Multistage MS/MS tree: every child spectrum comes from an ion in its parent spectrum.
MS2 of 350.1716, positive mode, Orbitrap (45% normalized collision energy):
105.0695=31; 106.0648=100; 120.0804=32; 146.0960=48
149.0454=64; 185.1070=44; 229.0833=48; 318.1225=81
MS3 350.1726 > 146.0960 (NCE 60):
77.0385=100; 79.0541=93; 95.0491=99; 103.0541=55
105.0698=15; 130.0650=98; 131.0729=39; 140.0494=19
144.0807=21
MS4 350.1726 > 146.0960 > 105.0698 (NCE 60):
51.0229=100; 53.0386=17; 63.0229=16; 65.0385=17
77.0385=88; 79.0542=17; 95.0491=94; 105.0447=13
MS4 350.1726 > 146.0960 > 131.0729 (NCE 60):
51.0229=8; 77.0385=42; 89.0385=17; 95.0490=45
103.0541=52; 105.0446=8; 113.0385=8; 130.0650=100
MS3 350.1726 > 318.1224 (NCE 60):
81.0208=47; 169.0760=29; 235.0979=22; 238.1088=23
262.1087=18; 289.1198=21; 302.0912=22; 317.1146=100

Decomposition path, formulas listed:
C18H20N7O+ -(CH6N)-> C17H14N6O+
{"adduct": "[M+H]+", "formula": "C18H19N7O", "smiles": "Cc1ccc(C)c(-n2ncc(Nc3nc4c(cnn4C)c(=O)[nH]3)c2C)c1"}
